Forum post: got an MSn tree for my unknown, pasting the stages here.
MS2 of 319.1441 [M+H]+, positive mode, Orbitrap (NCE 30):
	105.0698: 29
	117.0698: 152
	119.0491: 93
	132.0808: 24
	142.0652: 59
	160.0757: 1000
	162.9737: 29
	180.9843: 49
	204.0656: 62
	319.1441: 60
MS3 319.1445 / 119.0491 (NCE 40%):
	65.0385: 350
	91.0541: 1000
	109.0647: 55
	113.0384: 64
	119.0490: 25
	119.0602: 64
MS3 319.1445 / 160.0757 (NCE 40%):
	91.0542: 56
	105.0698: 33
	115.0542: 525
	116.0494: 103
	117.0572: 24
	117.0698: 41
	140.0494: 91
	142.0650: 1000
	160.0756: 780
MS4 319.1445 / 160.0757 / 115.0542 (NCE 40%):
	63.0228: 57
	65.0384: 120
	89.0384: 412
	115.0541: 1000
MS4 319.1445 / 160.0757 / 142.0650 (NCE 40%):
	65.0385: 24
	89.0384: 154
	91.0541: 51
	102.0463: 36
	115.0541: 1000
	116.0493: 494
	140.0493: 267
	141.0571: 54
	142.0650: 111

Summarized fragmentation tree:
C20H19N2O2+, minus C10H9NO gives C10H10NO+, minus CH3NO gives C9H7+
C20H19N2O2+, minus C10H9NO gives C10H10NO+, minus H2O gives C10H8N+
{"formula": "C20H18N2O2", "smiles": "c1cccc2c1CCN(C(=O)c1cc(-c3ccc(C)cc3)on1)C2"}
